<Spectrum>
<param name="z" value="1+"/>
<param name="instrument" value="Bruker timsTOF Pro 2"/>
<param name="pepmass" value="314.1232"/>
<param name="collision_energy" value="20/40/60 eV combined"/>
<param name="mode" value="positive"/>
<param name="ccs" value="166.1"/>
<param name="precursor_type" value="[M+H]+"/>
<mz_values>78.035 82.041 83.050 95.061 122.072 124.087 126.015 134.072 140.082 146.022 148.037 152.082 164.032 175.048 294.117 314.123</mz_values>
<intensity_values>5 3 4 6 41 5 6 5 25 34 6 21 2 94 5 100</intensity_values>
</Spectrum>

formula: C13H14F3N5O
smiles: FC(F)(F)c1ccc(NCC2CCOC2c2ncn[nH]2)nc1
